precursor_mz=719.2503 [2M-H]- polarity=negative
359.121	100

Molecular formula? C19H18F2N2O3
Formula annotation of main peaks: 359.121 C19H17F2N2O3-
Anyone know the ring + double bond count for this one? 11
MS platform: Bruker timsTOF Pro 2
Energy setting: 20/40/60 eV combined
CCS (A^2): 255.2
